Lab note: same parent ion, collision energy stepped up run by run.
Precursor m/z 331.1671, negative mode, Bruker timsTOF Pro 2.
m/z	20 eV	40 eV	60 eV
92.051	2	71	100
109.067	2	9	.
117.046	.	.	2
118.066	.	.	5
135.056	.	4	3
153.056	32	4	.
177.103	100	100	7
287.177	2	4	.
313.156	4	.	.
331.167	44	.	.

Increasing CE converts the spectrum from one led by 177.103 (C10H13N2O-) to one led by 92.051 (C6H6N-).
ADDUCT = [M-H]-
FRAGMENTS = 177.103 C10H13N2O-; 153.056 C8H9O3-; 92.051 C6H6N-
FORMULA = C18H24N2O4
NAME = 1-[({4-[(propan-2-yl)carbamoyl]phenyl}carbamoyl)methyl]cyclopentane-1-carboxylic acid
SMILES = CC(C)NC(=O)c1ccc(NC(=O)CC2(C(=O)O)CCCC2)cc1
